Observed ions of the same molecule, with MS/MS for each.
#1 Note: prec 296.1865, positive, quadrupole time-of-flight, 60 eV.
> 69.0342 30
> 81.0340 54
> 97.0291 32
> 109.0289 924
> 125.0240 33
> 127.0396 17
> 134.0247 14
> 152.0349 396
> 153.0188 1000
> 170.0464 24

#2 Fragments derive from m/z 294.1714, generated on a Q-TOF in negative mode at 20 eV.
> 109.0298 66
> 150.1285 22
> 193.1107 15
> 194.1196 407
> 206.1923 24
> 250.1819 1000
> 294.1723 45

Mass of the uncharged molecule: 295.1792 from 296.1865 as [M+H]+, 295.1787 from 294.1714 as [M-H]-.
{"formula": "C16H25NO4", "fragments": "from the [M-H]- precursor, 250.1819 C15H24NO2-; 194.1196 C11H16NO2-; 109.0298 C6H5O2-", "smiles": "Cc1cc(C(=O)N(CC(C)C)CC(C)(C)C)oc1C(=O)O"}
